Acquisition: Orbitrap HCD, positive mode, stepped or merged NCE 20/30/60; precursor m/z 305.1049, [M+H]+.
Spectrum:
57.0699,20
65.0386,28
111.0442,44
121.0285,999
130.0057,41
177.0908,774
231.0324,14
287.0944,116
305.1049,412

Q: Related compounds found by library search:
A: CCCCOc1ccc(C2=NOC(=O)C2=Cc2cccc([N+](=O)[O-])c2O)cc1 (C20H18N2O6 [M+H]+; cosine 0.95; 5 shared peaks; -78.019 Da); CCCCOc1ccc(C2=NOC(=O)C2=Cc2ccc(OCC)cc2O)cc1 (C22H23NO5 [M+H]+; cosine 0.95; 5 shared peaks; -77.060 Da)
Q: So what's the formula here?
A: C16H17ClN2O2
Q: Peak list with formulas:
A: 287.0944 C16H16ClN2O+, 177.0908 C11H13O2+, 121.0285 C7H5O2+
Q: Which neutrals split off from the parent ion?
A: H2O (water) to 287.0944
Q: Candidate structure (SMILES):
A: CCCCOc1ccc(C(=O)Nc2ccc(Cl)cn2)cc1
Q: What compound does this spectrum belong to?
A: 4-butoxy-N-(5-chloropyridin-2-yl)benzamide
